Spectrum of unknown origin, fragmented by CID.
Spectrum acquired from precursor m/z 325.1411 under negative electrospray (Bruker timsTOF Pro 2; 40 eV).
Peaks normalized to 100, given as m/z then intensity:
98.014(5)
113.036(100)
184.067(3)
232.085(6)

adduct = [M+HCOO]-
formula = C14H20N2O4
groups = amide; alcohol; methoxy; carbamate; benzene ring
smiles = COC(=O)N(C)CC(=O)NC(CO)Cc1ccccc1
name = methyl N-{[(1-hydroxy-3-phenylpropan-2-yl)carbamoyl]methyl}-N-methylcarbamate
